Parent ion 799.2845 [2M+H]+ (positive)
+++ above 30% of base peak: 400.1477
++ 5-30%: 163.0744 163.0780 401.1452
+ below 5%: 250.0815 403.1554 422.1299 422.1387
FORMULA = C21H19F2N3O3
PRECURSOR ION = C42H39F4N6O6+
INSTRUMENT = Bruker timsTOF Pro 2
COLLISION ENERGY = 20 eV
CCS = 280.6
